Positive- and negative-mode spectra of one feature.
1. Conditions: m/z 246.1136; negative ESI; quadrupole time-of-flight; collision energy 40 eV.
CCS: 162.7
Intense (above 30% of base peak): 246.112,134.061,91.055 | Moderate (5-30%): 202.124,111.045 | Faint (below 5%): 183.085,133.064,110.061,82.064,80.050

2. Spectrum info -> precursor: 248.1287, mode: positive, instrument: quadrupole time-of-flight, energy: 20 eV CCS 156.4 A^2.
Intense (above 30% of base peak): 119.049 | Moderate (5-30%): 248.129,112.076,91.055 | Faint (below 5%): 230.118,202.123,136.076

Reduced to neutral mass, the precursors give 247.1209 from 246.1136 as [M-H]-; 247.1214 from 248.1287 as [M+H]+.
{"formula": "C14H17NO3", "fragments": "from the [M+H]+ precursor, 119.049 C8H7O+; 112.076 C6H10NO+; 91.055 C7H7+", "smiles": "Cc1cccc(C(=O)NC2CCC(C(=O)O)C2)c1"}
